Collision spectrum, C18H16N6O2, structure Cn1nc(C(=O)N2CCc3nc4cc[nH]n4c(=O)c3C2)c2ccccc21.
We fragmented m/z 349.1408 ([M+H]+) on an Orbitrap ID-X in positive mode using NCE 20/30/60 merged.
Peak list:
Small peaks (<5%) at m/z 67.0287; 91.0537; 104.0492; 136.0752; 289.0988.
Mid-size peaks (5-30%) at m/z 80.0491; 110.0234; 119.0601 [C7H7N2+]; 135.0439; 146.0711 [C8H8N3+]; 162.0661 [C8H8N3O+]; 176.0818 [C9H10N3O+]; 177.0658; 349.1406 [C18H17N6O2+].
Big peaks (>30%) at m/z 159.0551 [C9H7N2O+]; 174.0661 [C9H8N3O+].
